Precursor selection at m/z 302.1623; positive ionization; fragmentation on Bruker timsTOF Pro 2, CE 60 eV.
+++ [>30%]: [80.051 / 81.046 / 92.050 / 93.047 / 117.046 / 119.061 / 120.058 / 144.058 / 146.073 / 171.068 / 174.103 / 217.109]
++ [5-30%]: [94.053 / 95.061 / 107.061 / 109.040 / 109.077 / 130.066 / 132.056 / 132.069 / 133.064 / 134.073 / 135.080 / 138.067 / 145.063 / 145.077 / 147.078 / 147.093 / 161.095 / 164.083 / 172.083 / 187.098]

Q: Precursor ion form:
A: [M+H]+
Q: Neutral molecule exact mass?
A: 301.1539
Q: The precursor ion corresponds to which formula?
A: C15H20N5O2+
Q: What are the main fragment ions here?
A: 174.103 C10H12N3+; 146.073 C8H8N3+; 120.058 C6H6N3+; 119.061 C7H7N2+; 81.046 C4H5N2+
Q: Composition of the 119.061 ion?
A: C7H7N2+
Q: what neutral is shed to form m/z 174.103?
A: C5H8N2O2
Q: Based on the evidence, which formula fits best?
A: C15H19N5O2
Q: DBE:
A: 9
Q: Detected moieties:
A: alcohol, aniline nitrogen, piperidine
Q: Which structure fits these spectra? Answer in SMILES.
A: OCc1cnc(N2CCCC(c3noc(C4CC4)n3)C2)cn1
